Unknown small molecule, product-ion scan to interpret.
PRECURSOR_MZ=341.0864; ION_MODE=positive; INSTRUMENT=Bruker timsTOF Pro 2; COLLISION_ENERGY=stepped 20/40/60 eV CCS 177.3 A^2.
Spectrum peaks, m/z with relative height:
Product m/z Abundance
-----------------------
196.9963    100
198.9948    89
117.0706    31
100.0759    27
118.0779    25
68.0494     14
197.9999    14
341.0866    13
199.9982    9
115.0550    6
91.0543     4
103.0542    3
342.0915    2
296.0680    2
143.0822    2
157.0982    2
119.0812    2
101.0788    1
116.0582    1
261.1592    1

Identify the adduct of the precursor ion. [M+H]+. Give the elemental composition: C15H21BrN2O2. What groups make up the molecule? amide, methoxy, secondary amine, benzene ring, pyrrolidine, aryl bromide. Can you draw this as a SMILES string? COC1CNC(C(=O)NCc2c(C)cc(Br)cc2C)C1.
